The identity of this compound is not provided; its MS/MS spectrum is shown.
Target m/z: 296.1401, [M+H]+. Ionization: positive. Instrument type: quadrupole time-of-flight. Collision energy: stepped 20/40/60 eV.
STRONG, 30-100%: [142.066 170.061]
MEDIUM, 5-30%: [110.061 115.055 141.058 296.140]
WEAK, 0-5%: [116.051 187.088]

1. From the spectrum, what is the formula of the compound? C17H17N3O2
2. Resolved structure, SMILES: c12cccnc1c(CC(=O)NCc1c(C)noc1C)ccc2
3. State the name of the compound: N-[(3,5-dimethyl-1,2-oxazol-4-yl)methyl]-2-(quinolin-8-yl)acetamide
